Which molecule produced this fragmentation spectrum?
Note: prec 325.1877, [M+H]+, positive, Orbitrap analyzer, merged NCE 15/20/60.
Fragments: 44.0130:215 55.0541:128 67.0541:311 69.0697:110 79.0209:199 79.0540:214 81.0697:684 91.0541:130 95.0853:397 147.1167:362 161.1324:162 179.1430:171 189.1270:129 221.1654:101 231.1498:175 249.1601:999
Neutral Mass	324.1798
Formula	C15H24N4O4
Smiles	NC(=O)c1noc(C(CCCC2CCCCC2)CC(=O)NO)n1
